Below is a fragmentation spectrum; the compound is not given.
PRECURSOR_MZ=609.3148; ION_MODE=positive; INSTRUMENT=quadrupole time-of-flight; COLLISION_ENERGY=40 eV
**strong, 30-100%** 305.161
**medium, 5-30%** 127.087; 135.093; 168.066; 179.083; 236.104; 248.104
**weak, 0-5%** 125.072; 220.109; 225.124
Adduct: [2M+H]+
Formula: C15H20N4O3
Smiles: O=C(C1CCCOC1c1cn[nH]c1)N1CC(=O)N(C2CC2)C1
